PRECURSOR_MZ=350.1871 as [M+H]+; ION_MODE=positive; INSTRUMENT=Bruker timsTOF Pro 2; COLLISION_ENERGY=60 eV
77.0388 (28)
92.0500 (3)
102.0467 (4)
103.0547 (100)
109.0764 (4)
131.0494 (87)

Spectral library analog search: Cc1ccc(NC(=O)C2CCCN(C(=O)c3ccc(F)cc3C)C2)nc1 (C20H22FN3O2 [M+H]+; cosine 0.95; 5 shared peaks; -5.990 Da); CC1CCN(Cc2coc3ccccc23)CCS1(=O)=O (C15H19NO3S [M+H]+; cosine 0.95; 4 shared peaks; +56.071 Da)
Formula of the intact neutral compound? C21H23N3O2
Product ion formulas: 131.0494 C9H7O+; 103.0547 C8H7+; 77.0388 C6H5+
Can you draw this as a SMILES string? c1cc(C)cnc1NC(=O)C1CCCN(C(=O)c2ccc(C=C)cc2)C1
